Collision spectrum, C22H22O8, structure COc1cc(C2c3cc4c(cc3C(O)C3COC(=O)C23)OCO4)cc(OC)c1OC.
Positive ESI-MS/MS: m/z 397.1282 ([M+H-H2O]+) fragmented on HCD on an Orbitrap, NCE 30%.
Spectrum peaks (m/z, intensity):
>30%: 229.051 [C13H9O4+]; 282.091 [C17H14O4+]; 313.109 [C18H17O5+]; 397.130 [C22H21O7+]. 5-30%: 298.085 [C17H14O5+]; 306.091 [C19H14O4+]; 320.106 [C20H16O4+]; 351.125 [C21H19O5+].
